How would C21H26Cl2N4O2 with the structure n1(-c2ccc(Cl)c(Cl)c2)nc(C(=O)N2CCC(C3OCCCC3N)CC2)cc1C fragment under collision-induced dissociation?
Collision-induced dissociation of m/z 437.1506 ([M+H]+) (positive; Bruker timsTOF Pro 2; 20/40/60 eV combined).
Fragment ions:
BEGIN PEAKS
mz:252.994 ab:100 (C11H7Cl2N2O+)
mz:437.152 ab:74 (C21H27Cl2N4O2+)
mz:190.030 ab:10
mz:420.126 ab:6 (C21H24Cl2N3O2+)
mz:189.022 ab:6
mz:270.020 ab:4 (C11H10Cl2N3O+)
mz:168.139 ab:3 (C10H18NO+)
mz:163.019 ab:2
mz:218.025 ab:2
END PEAKS
